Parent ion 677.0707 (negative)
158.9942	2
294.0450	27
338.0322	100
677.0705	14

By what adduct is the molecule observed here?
[2M-H]-
Molecular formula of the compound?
C12H12F3NO5S
Give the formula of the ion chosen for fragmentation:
C24H23F6N2O10S2-
Which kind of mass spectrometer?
Bruker timsTOF Pro 2
Which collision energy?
20 eV
Collision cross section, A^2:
223.1
